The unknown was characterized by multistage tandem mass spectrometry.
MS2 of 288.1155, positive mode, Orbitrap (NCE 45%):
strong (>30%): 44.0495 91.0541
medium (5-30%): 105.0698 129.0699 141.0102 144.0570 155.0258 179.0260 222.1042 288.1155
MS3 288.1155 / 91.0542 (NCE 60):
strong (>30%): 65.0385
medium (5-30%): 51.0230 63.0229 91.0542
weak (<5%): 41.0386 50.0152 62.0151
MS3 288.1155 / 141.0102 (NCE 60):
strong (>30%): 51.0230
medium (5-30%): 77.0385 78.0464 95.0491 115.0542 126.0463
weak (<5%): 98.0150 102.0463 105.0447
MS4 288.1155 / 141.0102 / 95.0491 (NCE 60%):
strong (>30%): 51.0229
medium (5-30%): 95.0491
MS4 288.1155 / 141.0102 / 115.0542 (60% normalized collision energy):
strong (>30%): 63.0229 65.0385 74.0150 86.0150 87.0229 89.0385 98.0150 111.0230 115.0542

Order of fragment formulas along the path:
C17H19ClNO+, minus C10H12ClNO gives C7H7+
C17H19ClNO+, minus C10H13N gives C7H6ClO+
ADDUCT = [M+H]+
FORMULA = C17H18ClNO
SMILES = C1C(c2ccccc2)c2cc(O)c(Cl)cc2CCN1C
NAME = UNII-UGT5535REQ
